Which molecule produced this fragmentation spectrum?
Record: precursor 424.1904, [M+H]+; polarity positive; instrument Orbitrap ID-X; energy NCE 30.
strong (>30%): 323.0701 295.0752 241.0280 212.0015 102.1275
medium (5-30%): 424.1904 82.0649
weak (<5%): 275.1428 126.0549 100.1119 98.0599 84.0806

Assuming [M+H]+, what neutral mass results? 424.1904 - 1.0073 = 423.1831 Da.
At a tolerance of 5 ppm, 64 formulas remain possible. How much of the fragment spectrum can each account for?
C20H29N3O5S +0.8 ppm, 100%
C13H29N9O3S2 -0.8 ppm, 100%
C23H26ClN5O +1.3 ppm, 99%
C18H31F2N3O2S2 +1.3 ppm, 100%
C20H29N3O5S and C13H29N9O3S2 explain the fragments about equally well. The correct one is C20H29N3O5S (+0.8 ppm, RDBE 8).
Fragment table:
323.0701 C14H15N2O5S+, loss of C6H15N
295.0752 C13H15N2O4S+, loss of C7H15NO
241.0280 C9H9N2O4S+, loss of C11H21NO
212.0015 C8H6NO4S+, loss of C12H24N2O
102.1275 C6H16N+, loss of C14H14N2O5S
Proposed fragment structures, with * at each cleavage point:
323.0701 *C(=O)C1CCN(S(=O)(=O)c2ccc3c(c2)NC(=O)CO3)CC1
295.0752 *C1CCN(S(=O)(=O)c2ccc3c(c2)NC(=O)CO3)CC1
212.0015 *S(=O)(=O)c1ccc2c(c1)NC(=O)CO2
102.1275 *N(CCC)CCC
Formula C20H29N3O5S - structure CCCN(CCC)C(=O)C1CCN(S(=O)(=O)c2ccc3c(c2)NC(=O)CO3)CC1.
